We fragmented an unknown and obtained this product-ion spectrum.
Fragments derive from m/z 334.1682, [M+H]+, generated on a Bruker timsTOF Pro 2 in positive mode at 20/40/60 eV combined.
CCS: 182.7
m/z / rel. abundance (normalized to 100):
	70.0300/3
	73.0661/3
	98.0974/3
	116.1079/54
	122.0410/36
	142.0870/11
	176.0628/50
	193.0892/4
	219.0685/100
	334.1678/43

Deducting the [M+H]+ adduct from the precursor gives 334.1682 - 1.0073 = 333.1609 Da.
38 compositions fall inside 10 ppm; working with C16H20FN5O2 (+2.5 ppm; RDBE 9).
Here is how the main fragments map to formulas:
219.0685 C10H8FN4O+, loss of C6H13NO
193.0892 C9H10FN4+, loss of C7H11NO2
176.0628 C9H7FN3+, loss of C7H14N2O2
142.0870 C7H12NO2+, loss of C9H9FN4
116.1079 C6H14NO+, loss of C10H7FN4O
98.0974 C6H12N+, loss of C10H9FN4O2
Rough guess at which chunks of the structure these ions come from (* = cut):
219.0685 *C(=O)NCc1nc(-c2ccc(F)cc2)n[nH]1
193.0892 *NCc1nc(-c2ccc(F)cc2)n[nH]1
176.0628 *Cc1nc(-c2ccc(F)cc2)n[nH]1
142.0870 *C(=O)N1CCOC(C)(C)C1
Verdict: CC1(C)CN(C(=O)NCc2nc(-c3ccc(F)cc3)n[nH]2)CCO1 (formula C16H20FN5O2).
